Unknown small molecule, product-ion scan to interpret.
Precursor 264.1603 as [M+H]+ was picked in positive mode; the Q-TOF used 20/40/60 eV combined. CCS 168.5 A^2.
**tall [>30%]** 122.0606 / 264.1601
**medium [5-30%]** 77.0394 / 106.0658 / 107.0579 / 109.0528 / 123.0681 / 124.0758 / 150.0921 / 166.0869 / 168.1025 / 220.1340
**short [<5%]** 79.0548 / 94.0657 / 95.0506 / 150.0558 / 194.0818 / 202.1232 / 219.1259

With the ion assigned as [M+H]+, the free molecule has mass 264.1603 - 1.0073 = 263.1530.
There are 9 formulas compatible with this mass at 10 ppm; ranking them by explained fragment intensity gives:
C15H21NO3 +3.3 ppm, 98%
C8H18FN7O2 +9.2 ppm, 58%
C8H21N7OS +0.7 ppm, 54%
C9H22N5O2P +7.3 ppm, 39%
Highest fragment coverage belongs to C15H21NO3, which deviates by +3.3 ppm and has RDBE 6.
Interpretation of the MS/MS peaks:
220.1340 C13H18NO2+, loss of C2H4O
166.0869 C9H12NO2+, loss of C6H10O
124.0758 C7H10NO+, loss of C8H12O2
123.0681 C7H9NO+, loss of C8H13O2
122.0606 C7H8NO+, loss of C8H14O2
Substructures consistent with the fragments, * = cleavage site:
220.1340 *Oc1ccc(NC(=O)CC2CCC2)cc1C
166.0869 *Nc1ccc(OCCO)c(C)c1
124.0758 *Nc1ccc(O*)c(C)c1
123.0681 *Nc1ccc(O*)c(C)c1
Spectrum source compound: Cc1cc(NC(=O)CC2CCC2)ccc1OCCO, C15H21NO3.
